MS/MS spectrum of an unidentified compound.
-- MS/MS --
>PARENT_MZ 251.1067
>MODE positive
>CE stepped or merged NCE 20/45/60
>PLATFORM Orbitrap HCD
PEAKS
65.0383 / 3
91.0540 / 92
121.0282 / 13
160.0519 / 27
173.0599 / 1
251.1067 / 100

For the [M+H]+ case the neutral comes to 251.1067 - 1.0073 = 250.0994 Da.
Against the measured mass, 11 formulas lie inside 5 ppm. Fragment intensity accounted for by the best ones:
C17H14O2 +0.2 ppm, 100%
C10H14N6S -2.6 ppm, 90%
C14H15FO3 -4.4 ppm, 100%
Equal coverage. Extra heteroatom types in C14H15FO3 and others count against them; C17H14O2 stands (+0.2 ppm, RDBE 11).
Sub-formulas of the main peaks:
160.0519 C10H8O2+, loss of C7H7
91.0540 C7H7+, loss of C10H8O2; benzyl/tropylium
Candidate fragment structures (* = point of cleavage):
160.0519 *Cc1cc(=O)c2ccccc2o1
91.0540 *Cc1ccccc1
NP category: Polyketides > Chromanes
Typical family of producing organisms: Thymelaeaceae
Result: 2-(2-Phenylethyl)chromone | C17H14O2 | O=c1cc(CCc2ccccc2)oc2ccccc12
